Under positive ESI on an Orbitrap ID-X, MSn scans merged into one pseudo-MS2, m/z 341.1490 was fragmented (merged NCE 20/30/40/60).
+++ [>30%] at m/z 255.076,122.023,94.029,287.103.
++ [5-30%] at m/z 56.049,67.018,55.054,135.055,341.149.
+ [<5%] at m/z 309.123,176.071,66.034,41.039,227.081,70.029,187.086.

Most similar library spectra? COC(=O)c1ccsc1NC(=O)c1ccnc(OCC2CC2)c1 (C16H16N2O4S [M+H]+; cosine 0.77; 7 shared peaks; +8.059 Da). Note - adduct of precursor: [M+H]+. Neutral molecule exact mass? 340.1423. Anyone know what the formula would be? C19H20N2O4. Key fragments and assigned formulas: 287.103 C15H15N2O4+, 255.076 C14H11N2O3+, 122.023 C6H4NO2+, 94.029 C5H4NO+, 55.054 C4H7+. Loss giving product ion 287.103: C4H6. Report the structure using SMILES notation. COC(=O)c1ccccc1N(C)C(=O)c1ccnc(OCC2CC2)c1.
